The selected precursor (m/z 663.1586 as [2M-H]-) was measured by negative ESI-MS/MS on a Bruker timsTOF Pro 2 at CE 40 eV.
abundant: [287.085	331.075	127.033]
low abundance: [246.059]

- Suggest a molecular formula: C16H16N2O4S
- Determine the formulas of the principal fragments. 127.033 C5H7N2S-
- rdbe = 10
- Which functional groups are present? carboxylic acid; amide; benzene ring; thiazole
- Compound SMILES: O=C(O)c1csc(CCNC(=O)C2CCOc3ccccc32)n1
